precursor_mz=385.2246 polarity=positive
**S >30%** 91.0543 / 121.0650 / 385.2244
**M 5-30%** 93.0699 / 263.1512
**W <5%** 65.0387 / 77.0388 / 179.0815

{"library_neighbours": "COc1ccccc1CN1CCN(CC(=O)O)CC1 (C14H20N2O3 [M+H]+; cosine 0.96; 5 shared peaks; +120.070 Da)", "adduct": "[M+H]+", "formula": "C21H28N4O3", "fragments": "263.1512 C13H19N4O2+, 121.0650 C8H9O+, 93.0699 C7H9+, 91.0543 C7H7+", "diagnostic_ions": "91.0543 = benzyl/tropylium; 77.0388 = phenyl", "rdbe": "10", "smiles": "COc1ccccc1CN1CCN(C(=O)c2n[nH]c3c2CC(C)OC3C)CC1", "instrument": "Bruker timsTOF Pro 2", "collision_energy": "stepped 20/40/60 eV", "ccs": "202.0"}
